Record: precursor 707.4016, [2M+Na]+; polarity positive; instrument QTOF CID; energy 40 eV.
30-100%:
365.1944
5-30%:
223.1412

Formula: C19H26N4O2
Precursor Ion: C38H52N8NaO4+
Fragments: 365.1944 C19H26N4NaO2+
